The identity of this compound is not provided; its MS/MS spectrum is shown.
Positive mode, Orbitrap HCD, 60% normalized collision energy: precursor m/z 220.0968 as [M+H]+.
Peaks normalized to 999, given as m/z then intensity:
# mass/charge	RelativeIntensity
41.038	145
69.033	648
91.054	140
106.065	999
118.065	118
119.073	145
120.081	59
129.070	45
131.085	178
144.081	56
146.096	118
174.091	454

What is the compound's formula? C12H13NO3. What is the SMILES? O=C(O)Cc1ccc(N2CCCC2=O)cc1.
